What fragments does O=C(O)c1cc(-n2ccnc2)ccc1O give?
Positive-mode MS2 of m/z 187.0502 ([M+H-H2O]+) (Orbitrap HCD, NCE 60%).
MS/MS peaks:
> 30 %: 63.0226 [C5H3+] 69.0443 [C3H5N2+] 89.0382 95.0488 [C6H7O+] 96.0440 104.0491 143.0601 [C9H7N2+]. 5–30 %: 77.0381 [C6H5+] 131.0601 [C8H7N2+].
